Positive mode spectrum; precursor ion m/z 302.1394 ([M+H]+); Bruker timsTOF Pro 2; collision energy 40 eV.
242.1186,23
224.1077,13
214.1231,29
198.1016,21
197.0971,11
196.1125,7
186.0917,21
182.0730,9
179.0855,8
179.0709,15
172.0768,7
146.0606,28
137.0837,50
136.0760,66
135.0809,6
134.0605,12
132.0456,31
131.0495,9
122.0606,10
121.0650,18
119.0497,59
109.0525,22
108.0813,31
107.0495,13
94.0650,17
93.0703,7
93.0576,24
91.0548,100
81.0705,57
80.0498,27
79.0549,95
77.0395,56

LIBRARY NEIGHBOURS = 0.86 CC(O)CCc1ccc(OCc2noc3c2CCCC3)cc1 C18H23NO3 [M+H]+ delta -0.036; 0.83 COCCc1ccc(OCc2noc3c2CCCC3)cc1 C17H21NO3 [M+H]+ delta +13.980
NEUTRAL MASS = 301.1314
CANDIDATE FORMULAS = C11H25Cl2N3O2 (-0.9 ppm), C17H19NO4 (+2.4 ppm), C10H16FN7O3 (+7.5 ppm), C8H18F3N7S (+8.2 ppm), C14H23NO4S (-8.8 ppm); 31 CHNOPSFCl formulas within 10 ppm
FORMULA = C17H19NO4
DIAGNOSTIC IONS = 91.0548 = benzyl/tropylium; 77.0395 = phenyl
GROUPS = ester, methoxy, benzene ring
SMILES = COC(=O)Cc1ccc(OCc2noc3c2CCCC3)cc1
